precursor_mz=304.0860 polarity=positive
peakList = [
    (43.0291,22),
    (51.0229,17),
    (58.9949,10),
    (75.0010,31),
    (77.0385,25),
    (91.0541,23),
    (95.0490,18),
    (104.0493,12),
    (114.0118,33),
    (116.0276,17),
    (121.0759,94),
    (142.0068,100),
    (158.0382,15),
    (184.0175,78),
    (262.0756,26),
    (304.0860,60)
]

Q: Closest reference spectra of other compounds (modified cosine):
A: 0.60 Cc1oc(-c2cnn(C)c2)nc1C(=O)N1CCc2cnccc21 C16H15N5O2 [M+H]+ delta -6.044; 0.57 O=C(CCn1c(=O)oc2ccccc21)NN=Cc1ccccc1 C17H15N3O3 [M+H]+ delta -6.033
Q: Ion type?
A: [M+H]+
Q: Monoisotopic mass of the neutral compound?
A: 303.0790
Q: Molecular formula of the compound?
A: C13H13N5O2S
Q: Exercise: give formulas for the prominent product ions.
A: 184.0175 C6H6N3O2S+, 142.0068 C4H4N3OS+, 121.0759 C7H9N2+
Q: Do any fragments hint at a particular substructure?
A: 91.0541 = benzyl/tropylium, 77.0385 = phenyl
Q: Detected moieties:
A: amide, benzene ring
Q: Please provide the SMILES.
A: CC(=O)Nc1nnc(CC(=O)NN=Cc2ccccc2)s1
Q: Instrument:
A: Orbitrap ID-X, MSn scans merged into one pseudo-MS2
Q: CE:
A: merged NCE 20/30/40/60
